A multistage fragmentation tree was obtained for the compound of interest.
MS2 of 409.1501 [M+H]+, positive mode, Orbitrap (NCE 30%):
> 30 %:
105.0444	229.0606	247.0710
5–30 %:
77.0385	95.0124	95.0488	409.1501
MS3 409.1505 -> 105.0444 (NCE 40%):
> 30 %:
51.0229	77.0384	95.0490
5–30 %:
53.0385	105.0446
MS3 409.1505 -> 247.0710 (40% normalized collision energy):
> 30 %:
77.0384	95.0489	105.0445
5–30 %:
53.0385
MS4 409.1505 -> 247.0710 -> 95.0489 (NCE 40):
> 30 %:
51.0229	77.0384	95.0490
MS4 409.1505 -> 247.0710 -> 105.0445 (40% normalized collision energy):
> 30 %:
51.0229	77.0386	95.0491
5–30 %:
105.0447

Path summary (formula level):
C21H21N4O5+ -(C15H16N2O5)-> C6H5N2+
Question: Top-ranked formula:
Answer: C21H20N4O5
Question: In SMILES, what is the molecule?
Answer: COc1cc(=O)n(-c2ccccc2)nc1C(=O)N1CCN(C(=O)c2ccco2)CC1
